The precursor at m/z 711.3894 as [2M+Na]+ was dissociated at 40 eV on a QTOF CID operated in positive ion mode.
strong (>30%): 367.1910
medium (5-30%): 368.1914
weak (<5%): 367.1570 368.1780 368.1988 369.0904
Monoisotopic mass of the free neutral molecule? 344.2012. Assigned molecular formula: C19H25FN4O.
